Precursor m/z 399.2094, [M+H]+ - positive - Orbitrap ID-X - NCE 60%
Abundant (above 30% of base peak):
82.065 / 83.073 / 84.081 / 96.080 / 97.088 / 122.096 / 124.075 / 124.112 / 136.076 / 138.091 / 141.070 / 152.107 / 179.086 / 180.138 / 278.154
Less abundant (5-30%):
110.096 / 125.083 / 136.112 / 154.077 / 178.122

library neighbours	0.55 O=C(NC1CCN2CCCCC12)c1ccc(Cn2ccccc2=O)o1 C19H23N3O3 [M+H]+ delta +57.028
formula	C23H30N2O2S
precursor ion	C23H31N2O2S+
fragments	124.075 C7H10NO+; 122.096 C8H12N+; 83.073 C5H9N+
rdbe	10
smiles	CN=S1(=O)CCCC2(CCCN2C(=O)CCCc2ccc3ccccc3c2)C1
